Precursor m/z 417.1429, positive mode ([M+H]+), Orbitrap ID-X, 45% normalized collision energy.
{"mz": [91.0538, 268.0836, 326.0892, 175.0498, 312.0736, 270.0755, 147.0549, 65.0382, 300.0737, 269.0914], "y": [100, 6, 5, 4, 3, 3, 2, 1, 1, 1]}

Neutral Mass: 416.1372
Formula: C24H20N2O5
Diagnostic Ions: 91.0538 = benzyl/tropylium
Class: Organoheterocyclic compounds > Azoles > Pyrazoles
Smiles: COC(=O)c1ccc(Oc2cn[nH]c2-c2ccc(OCc3ccccc3)cc2O)cc1
